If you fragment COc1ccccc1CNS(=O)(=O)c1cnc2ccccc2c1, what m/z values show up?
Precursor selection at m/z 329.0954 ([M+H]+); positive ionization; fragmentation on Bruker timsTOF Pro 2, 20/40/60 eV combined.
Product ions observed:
strong (>30%): 91.055 136.077 329.096
medium (5-30%): 93.066 107.050 118.066 121.060 130.066 146.061 194.028
weak (<5%): 77.039 103.055 128.050 129.058
